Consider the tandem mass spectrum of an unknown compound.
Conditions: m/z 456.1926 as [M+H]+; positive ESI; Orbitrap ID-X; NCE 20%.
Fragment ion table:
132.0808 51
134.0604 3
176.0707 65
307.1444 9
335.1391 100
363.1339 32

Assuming [M+H]+, subtracting the adduct gives 456.1926 - 1.0073 = 455.1853 Da for the neutral.
Even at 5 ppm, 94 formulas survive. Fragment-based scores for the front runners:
C14H24F3N9O5 +0.2 ppm, 100%
C20H25N9O2S +0.3 ppm, 100%
C27H25N3O4 +1.8 ppm, 100%
Tie-break: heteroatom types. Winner C27H25N3O4 (+1.8 ppm, RDBE 17); runner-up C14H24F3N9O5 needs more element kinds.
Assign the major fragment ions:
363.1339 C21H19N2O4+, loss of C6H7N
335.1391 C20H19N2O3+, loss of C7H7NO
307.1444 C19H19N2O2+, loss of C8H7NO2
176.0707 C10H10NO2+, loss of C17H16N2O2
132.0808 C9H10N+, loss of C18H16N2O4
Each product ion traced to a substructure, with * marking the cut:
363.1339 *C(=O)C1CCc2ccccc2N1C(=O)C1CN(C(C)=O)c2ccccc2O1
335.1391 *C1CCc2ccccc2N1C(=O)C1CN(C(C)=O)c2ccccc2O1
307.1444 *CC(*)C(=O)N1c2ccccc2CCC1C(=O)Nc1ccccc1
176.0707 *C1CN(C(C)=O)c2ccccc2O1
All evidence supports C27H25N3O4 with the connectivity CC(=O)N1CC(C(=O)N2c3ccccc3CCC2C(=O)Nc2ccccc2)Oc2ccccc21.
